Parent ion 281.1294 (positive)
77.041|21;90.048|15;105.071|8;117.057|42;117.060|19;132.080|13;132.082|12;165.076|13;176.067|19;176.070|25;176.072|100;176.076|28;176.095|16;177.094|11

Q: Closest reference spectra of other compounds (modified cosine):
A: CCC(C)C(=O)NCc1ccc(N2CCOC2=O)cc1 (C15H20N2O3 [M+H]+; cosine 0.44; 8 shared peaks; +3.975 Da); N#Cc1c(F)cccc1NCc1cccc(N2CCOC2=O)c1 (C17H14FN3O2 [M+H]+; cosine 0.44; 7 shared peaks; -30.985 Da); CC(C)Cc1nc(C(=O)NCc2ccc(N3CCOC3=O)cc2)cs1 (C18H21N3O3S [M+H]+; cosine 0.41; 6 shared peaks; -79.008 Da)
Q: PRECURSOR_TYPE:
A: [M+H]+
Q: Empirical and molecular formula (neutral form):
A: C14H17FN2O3
Q: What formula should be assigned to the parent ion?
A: C14H18FN2O3+
Q: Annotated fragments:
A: 176.076 C10H9FN2+, 176.070 C10H10NO2+, 77.041 C3H6FO+
Q: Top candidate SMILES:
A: CC(C)(F)C(=O)NCc1ccc(N2CCOC2=O)cc1
Q: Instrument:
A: Bruker timsTOF Pro 2
Q: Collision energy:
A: 20/40/60 eV combined
Q: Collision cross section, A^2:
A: 157.0
